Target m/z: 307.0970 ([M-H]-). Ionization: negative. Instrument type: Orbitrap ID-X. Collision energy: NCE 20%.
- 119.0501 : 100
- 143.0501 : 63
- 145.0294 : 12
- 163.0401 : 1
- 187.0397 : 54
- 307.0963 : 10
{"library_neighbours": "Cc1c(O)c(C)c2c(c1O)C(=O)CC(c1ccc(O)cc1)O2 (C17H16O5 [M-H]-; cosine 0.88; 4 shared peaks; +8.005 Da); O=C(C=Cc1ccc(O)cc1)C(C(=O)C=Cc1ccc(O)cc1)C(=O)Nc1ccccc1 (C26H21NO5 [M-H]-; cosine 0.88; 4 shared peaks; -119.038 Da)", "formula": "C19H16O4", "precursor_ion": "C19H15O4-", "fragments": "187.0397 C11H7O3-; 145.0294 C9H5O2-; 143.0501 C10H7O-; 119.0501 C8H7O-", "rdbe": "12", "class": "Linear diarylheptanoids", "np_class": "Shikimates and Phenylpropanoids > Diarylheptanoids > Linear diarylheptanoids", "smiles": "O=C(C=Cc1ccc(O)cc1)CC(=O)C=Cc1ccc(O)cc1", "name": "Bisdemethoxycurcumin", "main_family": "Zingiberaceae"}
